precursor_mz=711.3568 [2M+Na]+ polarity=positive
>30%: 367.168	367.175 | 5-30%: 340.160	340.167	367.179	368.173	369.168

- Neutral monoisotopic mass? 344.1848
- Anyone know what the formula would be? C18H24N4O3
- Instrument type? Bruker timsTOF Pro 2
- CE: 40 eV
- CCS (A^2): 291.0
